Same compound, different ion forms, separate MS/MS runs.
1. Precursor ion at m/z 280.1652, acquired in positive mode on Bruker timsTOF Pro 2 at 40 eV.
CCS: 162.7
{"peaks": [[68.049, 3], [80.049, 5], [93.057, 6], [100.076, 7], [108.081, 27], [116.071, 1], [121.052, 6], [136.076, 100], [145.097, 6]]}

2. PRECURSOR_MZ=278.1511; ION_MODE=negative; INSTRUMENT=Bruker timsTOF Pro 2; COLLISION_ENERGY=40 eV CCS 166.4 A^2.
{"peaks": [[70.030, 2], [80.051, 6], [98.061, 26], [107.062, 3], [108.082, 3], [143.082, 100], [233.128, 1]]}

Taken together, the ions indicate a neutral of 279.1579 from 280.1652 as [M+H]+, 279.1584 from 278.1511 as [M-H]-.
Which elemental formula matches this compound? C14H21N3O3. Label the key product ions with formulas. from the [M-H]- precursor, 143.082 C6H11N2O2-, 98.061 C5H8NO-, 80.051 C5H6N-. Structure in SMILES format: CC(C)c1[nH]ccc1C(=O)N1CCCC(O)(C(N)=O)C1.
